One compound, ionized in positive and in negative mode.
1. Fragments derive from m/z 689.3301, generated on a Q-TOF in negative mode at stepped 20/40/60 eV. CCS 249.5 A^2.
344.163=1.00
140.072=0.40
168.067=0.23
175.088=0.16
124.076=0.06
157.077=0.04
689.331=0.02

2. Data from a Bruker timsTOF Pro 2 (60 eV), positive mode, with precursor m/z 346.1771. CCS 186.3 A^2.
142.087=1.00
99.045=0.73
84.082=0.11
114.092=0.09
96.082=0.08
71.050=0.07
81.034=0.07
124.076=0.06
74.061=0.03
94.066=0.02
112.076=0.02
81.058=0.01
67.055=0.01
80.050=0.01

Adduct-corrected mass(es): 345.1687 from 689.3301 as [2M-H]-, 345.1698 from 346.1771 as [M+H]+.
Formula: C18H23N3O4
Fragments: from the [2M-H]- precursor, 344.163 C18H22N3O4-, 175.088 C10H11N2O-, 168.067 C8H10NO3-, 140.072 C7H10NO2-, 124.076 C7H10NO-
Smiles: CC1(C)C(=O)Nc2ccccc2N1C(=O)CN1CCCC(C(=O)O)C1
